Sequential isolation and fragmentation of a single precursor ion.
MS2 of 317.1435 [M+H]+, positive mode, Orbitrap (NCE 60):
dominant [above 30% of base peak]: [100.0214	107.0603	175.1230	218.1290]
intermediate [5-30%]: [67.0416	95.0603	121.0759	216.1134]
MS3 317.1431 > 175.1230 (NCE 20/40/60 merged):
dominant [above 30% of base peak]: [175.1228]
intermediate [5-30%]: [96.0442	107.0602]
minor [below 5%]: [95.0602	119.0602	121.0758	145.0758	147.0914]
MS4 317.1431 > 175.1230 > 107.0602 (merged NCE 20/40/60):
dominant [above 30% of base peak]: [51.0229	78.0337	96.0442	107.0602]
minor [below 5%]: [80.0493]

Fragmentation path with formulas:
C16H21N4OS+ -(C5H6N2OS)-> C11H15N2+ -(C5H8)-> C6H7N2+
formula	C16H20N4OS
smiles	O=C(NCC1CCN(c2ccccn2)CC1)Nc1cccs1
